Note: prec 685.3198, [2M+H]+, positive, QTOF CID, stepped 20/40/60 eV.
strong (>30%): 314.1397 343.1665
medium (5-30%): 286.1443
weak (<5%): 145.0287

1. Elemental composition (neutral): C19H22N2O4
2. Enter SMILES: COC(=O)C1CN(C(=O)C2CNC(=O)c3ccccc32)CC1C1CC1
